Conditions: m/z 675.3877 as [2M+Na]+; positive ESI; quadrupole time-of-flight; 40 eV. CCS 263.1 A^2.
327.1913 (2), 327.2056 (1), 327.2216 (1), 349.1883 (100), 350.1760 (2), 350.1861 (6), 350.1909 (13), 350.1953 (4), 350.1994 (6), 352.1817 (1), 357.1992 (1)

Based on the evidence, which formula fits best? C20H26N2O2.
